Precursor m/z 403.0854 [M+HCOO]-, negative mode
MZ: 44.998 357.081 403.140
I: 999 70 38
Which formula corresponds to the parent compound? C17H12F2N4O3
Resolved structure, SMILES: c1(F)cc2c(=O)c(C(=O)Nc3ncccn3)cn3c2c(c1F)OCC3C
Instrument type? Orbitrap ID-X
Collision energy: 15% (normalized)
